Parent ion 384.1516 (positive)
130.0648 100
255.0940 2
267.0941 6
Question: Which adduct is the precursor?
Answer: [M+H]+
Question: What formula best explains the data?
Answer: C21H19F2N3O2
Question: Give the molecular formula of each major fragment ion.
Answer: 267.0941 C13H13F2N2O2+, 130.0648 C9H8N+
Question: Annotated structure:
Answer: c12ccccc1[nH]c(CN(C)C(=O)C1CC(=O)N(c3c(F)cccc3F)C1)c2
Question: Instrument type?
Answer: Orbitrap ID-X
Question: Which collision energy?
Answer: 20% (normalized)
